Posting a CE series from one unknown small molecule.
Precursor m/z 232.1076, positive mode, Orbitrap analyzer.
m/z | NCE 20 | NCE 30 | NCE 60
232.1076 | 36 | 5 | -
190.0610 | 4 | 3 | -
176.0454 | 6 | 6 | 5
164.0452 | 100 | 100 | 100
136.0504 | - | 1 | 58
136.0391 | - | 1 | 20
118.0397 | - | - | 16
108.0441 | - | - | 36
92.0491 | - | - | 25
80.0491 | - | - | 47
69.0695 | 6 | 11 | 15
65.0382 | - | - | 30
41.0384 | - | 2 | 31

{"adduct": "[M+H]+", "formula": "C12H13N3O2", "smiles": "CC(C1CC1)n1ncc2cc(C(=O)O)cnc21", "name": "1-(1-cyclopropylethyl)-1H-pyrazolo[3,4-b]pyridine-5-carboxylic acid"}
